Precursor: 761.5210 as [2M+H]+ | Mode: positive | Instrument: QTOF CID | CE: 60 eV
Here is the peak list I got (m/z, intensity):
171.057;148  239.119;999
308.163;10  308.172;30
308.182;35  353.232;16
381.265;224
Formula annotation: C23H32N4O. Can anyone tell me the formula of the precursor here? C46H65N8O2+. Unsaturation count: 10. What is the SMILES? c1ccc(-c2c(C(=O)N3CCC(N(CC)CC)C3)cnn2C2CCCC2)cc1.
